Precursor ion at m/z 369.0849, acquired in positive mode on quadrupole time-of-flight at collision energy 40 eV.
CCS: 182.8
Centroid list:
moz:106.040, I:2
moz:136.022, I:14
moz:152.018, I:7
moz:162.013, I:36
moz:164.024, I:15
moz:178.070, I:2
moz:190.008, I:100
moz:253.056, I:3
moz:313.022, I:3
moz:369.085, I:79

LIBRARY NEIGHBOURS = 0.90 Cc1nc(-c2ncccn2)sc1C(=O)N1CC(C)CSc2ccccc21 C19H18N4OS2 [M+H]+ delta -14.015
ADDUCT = [M+H]+
NEUTRAL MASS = 368.0766
FORMULA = C18H16N4OS2
PRECURSOR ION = C18H17N4OS2+
FRAGMENTS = 253.056 C13H9N4S+; 190.008 C8H4N3OS+; 162.013 C7H4N3S+; 152.018 C7H6NOS+; 136.022 C7H6NS+
SMILES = CC1CSc2ccccc2N(C(=O)c2cnc(-c3ncccn3)s2)C1
